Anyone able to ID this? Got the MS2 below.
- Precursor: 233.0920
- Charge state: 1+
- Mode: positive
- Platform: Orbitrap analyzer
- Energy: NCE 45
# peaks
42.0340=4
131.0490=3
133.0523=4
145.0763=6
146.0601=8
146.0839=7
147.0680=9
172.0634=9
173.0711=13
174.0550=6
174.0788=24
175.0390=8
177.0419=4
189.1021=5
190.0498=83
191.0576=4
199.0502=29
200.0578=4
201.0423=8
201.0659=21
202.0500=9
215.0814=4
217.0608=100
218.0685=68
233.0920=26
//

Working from [M+H]+: M = 233.0920 - 1.0073 = 232.0847 Da.
Tolerance 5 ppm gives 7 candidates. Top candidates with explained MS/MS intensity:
C12H12N2O3 -0.3 ppm, 93%
C10H14F2N2S +0.6 ppm, 67%
C7H13ClN6O +3.4 ppm, 14%
C6H13N6O2P +4.2 ppm, 20%
The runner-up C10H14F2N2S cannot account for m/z 174.0788, which C12H12N2O3 explains as C10H10N2O+.
Highest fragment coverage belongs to C12H12N2O3, which deviates by -0.3 ppm and has RDBE 8.
Subformula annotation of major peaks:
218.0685 C11H10N2O3+, loss of a methyl radical (CH3)
217.0608 C11H9N2O3+, loss of CH4
201.0659 C11H9N2O2+, loss of methanol (CH4O)
199.0502 C11H7N2O2+, loss of CH6O
174.0788 C10H10N2O+, loss of C2H3O2
These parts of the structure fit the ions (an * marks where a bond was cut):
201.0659 *c1ccc(C(=O)O)cc1-c1ccnn1C
199.0502 *c1ccc(C(=O)O)cc1-c1ccnn1C
Identification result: 4-methoxy-3-(1-methyl-1H-pyrazol-5-yl)benzoic acid (C12H12N2O3) with SMILES c1cc(-c2cc(C(=O)O)ccc2OC)n(C)n1.
